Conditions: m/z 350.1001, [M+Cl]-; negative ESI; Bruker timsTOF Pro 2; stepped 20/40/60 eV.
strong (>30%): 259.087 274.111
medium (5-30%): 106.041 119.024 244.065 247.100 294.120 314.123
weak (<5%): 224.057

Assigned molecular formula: C13H16F3N5O. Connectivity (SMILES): Cc1cc(C(=O)NC(c2c(C)nn(C)c2C)C(F)(F)F)[nH]n1.
